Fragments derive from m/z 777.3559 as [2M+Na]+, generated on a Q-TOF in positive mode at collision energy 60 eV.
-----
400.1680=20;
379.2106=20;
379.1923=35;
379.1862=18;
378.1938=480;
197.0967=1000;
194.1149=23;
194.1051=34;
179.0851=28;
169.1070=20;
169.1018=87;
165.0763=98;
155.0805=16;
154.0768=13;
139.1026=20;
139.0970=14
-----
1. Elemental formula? C21H23N5O2
2. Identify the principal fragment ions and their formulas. 197.0967 C14H13O+, 194.1051 C8H12N5O+, 169.1018 C13H13+, 165.0763 C7H9N4O+
3. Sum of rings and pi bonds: 13
4. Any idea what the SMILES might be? Cc1cccc(Oc2ccccc2CNC(=O)NC2CCc3ncnn3C2)c1
